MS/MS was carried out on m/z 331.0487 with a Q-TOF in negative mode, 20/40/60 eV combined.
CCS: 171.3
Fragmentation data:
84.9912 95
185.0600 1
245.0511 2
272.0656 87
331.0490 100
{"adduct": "[M-H]-", "neutral_mass": "332.0555", "formula": "C12H11F3N4O2S", "fragments": "84.9912 CF3O-", "rdbe": "8", "name": "1-methyl-3-(1,3,4-thiadiazol-2-yl)-1-{[2-(trifluoromethoxy)phenyl]methyl}urea", "smiles": "CN(Cc1ccccc1OC(F)(F)F)C(=O)Nc1nncs1"}
